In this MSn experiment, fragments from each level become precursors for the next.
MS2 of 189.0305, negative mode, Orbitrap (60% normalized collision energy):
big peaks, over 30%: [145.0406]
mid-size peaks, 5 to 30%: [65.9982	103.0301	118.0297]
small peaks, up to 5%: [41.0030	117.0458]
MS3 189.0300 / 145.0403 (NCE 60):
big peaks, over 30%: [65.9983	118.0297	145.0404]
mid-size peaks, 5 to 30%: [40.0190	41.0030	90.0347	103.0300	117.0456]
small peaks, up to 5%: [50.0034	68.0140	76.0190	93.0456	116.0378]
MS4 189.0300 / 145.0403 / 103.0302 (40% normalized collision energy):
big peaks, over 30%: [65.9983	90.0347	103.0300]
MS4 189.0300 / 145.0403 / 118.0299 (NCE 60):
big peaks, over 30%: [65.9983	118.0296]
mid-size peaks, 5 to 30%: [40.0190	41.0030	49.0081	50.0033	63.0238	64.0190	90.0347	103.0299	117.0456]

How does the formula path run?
C9H5N2O3-, minus CO2 gives C8H5N2O-, minus C2H2O gives C6H3N2-
C9H5N2O3-, minus CO2 gives C8H5N2O-, minus CHN gives C7H4NO-
{"adduct": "[M-H]-", "formula": "C9H6N2O3", "smiles": "O=C(O)c1c[nH]c2ccncc2c1=O", "name": "4-HYDROXY-1,6-NAPHTHYRIDINE-3-CARBOXYLIC ACID"}
